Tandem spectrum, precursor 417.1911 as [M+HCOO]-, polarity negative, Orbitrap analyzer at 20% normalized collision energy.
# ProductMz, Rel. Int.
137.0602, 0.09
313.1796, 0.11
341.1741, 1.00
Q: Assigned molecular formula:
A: C22H28O5
Q: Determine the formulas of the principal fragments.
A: 341.1741 C21H25O4-, 313.1796 C20H25O3-, 137.0602 C8H9O2-
Q: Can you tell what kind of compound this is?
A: Lipids and lipid-like molecules > Steroids and steroid derivatives > Hydroxysteroids
Q: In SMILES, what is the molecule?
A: C1(=O)CC2(C)C(CC(C)C2(O)C(=O)CO)C2CCC3=CC(=O)C=CC3(C)C12
Q: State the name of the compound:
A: meprednisone
